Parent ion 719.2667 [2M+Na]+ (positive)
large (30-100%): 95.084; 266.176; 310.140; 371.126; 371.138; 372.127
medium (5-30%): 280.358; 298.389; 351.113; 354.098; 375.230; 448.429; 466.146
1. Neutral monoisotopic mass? 348.1398
2. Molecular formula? C17H18F2N4O2
3. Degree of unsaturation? 10
4. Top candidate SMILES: Cc1[nH]nc(C(F)F)c1NC(=O)c1cccc(NC(=O)C2CC2C)c1
5. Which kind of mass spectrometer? Bruker timsTOF Pro 2
6. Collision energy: 60 eV
7. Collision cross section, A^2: 263.1
